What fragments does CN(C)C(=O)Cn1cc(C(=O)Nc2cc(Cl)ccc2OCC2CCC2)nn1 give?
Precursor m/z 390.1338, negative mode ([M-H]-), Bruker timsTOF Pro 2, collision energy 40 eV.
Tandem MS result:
STRONG, >30%: 140.9987 164.9988. MEDIUM, 5-30%: 123.0563 126.9947 142.0061 151.0506 179.9855 180.9930 184.0284 191.0018 193.0173 194.0010 204.0091 206.9973 210.0686 212.0216. WEAK, <5%: 151.9903 192.9927 234.0671 247.9978.
